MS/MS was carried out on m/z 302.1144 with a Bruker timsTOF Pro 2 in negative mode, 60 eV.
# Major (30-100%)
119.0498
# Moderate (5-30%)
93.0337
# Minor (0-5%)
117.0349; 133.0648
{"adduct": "[M-H]-", "candidate_formulas": "C15H17N3O4 (-0.8 ppm), C15H23ClFNS (-2.3 ppm), C8H14F5N7 (-4.6 ppm); 36 CHNOPSFCl formulas within 10 ppm", "formula": "C15H17N3O4", "fragments": "119.0498 C8H7O-; 93.0337 C6H5O-", "groups": "carboxylic acid; amide; benzene ring; imidazole", "smiles": "c1c(C(=O)NC(C)c2ccc(OCC(=O)O)cc2)ncn1C"}
